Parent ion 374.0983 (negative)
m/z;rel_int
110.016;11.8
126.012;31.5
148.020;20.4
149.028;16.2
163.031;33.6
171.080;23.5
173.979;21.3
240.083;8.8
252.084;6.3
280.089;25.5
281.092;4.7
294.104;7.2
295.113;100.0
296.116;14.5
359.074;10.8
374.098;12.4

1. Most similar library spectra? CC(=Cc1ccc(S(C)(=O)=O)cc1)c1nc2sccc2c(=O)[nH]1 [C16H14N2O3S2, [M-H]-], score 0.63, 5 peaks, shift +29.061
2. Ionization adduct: [M-H]-
3. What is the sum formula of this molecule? C18H18FN3O3S
4. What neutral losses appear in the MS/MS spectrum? CH3 (a methyl radical) to 359.074
5. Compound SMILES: COc1ccc(S(=O)(=O)Nc2cc(-c3ccccc3C)nn2C)cc1F
6. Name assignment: 3-fluoro-4-methoxy-N-[1-methyl-3-(2-methylphenyl)-1H-pyrazol-5-yl]benzene-1-sulfonamide
7. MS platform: Bruker timsTOF Pro 2
8. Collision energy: 40 eV
9. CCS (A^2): 188.8
